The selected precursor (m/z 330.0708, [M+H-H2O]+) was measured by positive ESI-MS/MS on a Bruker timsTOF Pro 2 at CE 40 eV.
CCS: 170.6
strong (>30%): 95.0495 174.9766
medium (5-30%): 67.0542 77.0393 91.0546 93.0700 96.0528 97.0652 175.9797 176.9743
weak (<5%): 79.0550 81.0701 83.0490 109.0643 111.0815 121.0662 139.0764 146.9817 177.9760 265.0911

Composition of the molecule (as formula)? C15H16ClF2NO4
Best-matching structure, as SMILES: O=C(NCC(C(=O)O)C1CCOCC1)c1ccc(F)c(Cl)c1F
